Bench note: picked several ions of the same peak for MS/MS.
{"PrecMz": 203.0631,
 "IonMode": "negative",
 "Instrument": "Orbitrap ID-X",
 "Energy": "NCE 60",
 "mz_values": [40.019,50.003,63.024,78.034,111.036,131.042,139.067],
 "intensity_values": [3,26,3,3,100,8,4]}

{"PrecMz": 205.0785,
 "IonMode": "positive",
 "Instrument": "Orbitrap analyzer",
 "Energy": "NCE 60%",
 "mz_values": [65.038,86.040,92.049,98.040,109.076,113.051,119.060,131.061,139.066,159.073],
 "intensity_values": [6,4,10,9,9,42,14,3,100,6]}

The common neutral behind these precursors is 204.0704 from 203.0631 as [M-H]-; 204.0712 from 205.0785 as [M+H]+.
Formula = C8H10F2N2O2
Fragments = from the [M-H]- precursor, 139.067 C7H8FN2-; 131.042 C5H5F2N2-; 111.036 C5H4FN2-
Smiles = Cc1cc(C(F)F)nn1C(C)C(=O)O
